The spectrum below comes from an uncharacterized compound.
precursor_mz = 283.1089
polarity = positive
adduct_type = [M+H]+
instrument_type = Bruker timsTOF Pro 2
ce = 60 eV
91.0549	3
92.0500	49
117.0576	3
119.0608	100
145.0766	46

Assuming [M+H]+, what neutral mass results? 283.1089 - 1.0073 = 282.1016 Da.
32 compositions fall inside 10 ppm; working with C16H14N2O3 (+4.2 ppm; RDBE 11).
Main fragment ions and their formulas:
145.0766 C9H9N2+, loss of C7H6O3
119.0608 C7H7N2+, loss of C9H8O3
The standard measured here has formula C16H14N2O3 and structure Cc1cccn2cc(COC(=O)c3ccc(O)cc3)nc12.
